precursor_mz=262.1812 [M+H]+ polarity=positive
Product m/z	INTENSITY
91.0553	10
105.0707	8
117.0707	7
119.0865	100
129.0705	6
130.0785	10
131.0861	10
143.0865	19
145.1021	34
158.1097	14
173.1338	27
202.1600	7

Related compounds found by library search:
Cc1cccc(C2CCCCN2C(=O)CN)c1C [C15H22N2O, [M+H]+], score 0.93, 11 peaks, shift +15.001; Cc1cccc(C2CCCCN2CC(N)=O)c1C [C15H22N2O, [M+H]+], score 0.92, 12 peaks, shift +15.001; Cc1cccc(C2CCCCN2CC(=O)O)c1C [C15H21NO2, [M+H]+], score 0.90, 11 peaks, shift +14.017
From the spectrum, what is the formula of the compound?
C16H23NO2
Structural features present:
carboxylic acid; tertiary amine; benzene ring; piperidine
Top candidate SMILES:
Cc1cccc(C2CCCCN2CCC(=O)O)c1C
Compound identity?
3-[2-(2,3-dimethylphenyl)piperidin-1-yl]propanoic acid
Instrument:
Bruker timsTOF Pro 2
CE:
40 eV
CCS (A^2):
160.4
